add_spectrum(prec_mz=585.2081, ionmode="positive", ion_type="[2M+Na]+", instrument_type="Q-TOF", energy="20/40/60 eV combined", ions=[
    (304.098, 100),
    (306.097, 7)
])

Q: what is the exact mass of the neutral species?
281.1086
What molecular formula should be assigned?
C14H19NO3S
Precursor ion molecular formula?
C28H38N2NaO6S2+
